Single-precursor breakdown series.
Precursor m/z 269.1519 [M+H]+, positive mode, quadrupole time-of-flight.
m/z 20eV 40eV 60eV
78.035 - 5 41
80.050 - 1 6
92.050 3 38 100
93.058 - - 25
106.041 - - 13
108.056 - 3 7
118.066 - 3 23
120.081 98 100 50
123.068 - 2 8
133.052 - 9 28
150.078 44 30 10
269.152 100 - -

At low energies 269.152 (C14H17N6+) dominates the spectrum; 92.050 (C6H6N+) does so at high energies.
1. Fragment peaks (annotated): 150.078 C6H8N5+; 133.052 C6H5N4+; 120.081 C8H10N+; 118.066 C8H8N+; 93.058 C6H7N+; 92.050 C6H6N+; 78.035 C5H4N+
2. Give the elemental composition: C14H16N6
3. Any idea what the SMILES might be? c1cccc(C(CC)Nc2ncnc3c2ncn3C)n1
